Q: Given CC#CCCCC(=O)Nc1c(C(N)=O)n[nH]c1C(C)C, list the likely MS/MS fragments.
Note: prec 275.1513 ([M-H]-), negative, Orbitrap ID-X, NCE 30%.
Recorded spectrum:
41.9981 → 100 "CNO-" | 107.0498 → 3 "C7H7O-" | 124.0875 → 9 "C6H10N3-" | 149.0826 → 3 "C7H9N4-" | 150.0668 → 58 "C7H8N3O-" | 167.0932 → 99 "C7H11N4O-" | 178.0982 → 3 "C9H12N3O-" | 232.1449 → 71 "C13H18N3O-" | 257.1403 → 52 "C14H17N4O-" | 275.1509 → 7 "C14H19N4O2-"
